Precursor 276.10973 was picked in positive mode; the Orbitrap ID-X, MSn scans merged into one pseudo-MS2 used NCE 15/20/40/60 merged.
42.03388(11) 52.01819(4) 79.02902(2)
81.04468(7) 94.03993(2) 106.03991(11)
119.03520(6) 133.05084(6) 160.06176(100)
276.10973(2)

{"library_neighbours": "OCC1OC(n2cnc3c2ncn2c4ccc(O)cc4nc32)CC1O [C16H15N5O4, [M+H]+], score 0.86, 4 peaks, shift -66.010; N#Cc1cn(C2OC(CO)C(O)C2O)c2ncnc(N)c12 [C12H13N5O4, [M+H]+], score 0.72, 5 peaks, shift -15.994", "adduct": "[M+H]+", "candidate_formulas": "C7H16F3N5OS (-1.1 ppm), C11H21Cl2F2N (+2.0 ppm), C12H13N5O3 (+2.2 ppm), C8H18FNO8 (+2.9 ppm); 12 CHNOPSFCl formulas within 5 ppm", "formula": "C12H13N5O3", "smiles": "OCC1OC(n2cnc3c2ncn2ccnc32)CC1O", "name": "Ethenodeoxyadenosine"}
